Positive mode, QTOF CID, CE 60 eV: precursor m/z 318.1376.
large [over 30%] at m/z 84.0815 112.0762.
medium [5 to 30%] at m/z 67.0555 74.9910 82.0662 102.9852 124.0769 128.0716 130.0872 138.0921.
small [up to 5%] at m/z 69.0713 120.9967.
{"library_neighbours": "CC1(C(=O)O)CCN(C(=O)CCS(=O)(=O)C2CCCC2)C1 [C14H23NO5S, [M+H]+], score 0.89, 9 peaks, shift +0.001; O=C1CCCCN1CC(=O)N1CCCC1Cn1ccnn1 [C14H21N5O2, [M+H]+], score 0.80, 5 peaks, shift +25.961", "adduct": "[M+H]+", "candidate_formulas": "C14H21ClFN3O2 (-1.0 ppm), C14H23NO5S (+2.0 ppm), C12H25F2NO2S2 (+2.7 ppm), C7H21ClFN9S (-3.1 ppm); 41 CHNOPSFCl formulas within 10 ppm", "formula": "C14H23NO5S", "fragments": "124.0769 C7H10NO+, 112.0762 C6H10NO+, 102.9852 C3H3O2S+, 84.0815 C5H10N+, 74.9910 C2H3OS+", "diagnostic_ions": "84.0815 = tetrahydropyridinium (piperidine type)", "name": "1-[3-(cyclopentanesulfonyl)propanoyl]piperidine-3-carboxylic acid", "smiles": "O=C(O)C1CCCN(C(=O)CCS(=O)(=O)C2CCCC2)C1"}
